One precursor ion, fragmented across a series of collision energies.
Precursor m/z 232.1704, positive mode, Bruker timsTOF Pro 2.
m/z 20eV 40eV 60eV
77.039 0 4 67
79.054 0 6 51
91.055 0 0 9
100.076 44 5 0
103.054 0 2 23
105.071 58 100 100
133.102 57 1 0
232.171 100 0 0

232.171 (C15H22NO+) is most intense at low collision energy but is overtaken by 105.071 (C8H9+) at high collision energy.
1. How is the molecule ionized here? [M+H-NH3]+
2. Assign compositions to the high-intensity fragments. 133.102 C10H13+, 105.071 C8H9+, 103.054 C8H7+, 100.076 C5H10NO+, 79.054 C6H7+, 77.039 C6H5+
3. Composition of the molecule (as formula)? C15H24N2O
4. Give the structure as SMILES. c1cc(C)ccc1CC(C)N(C)C(=O)CCCN
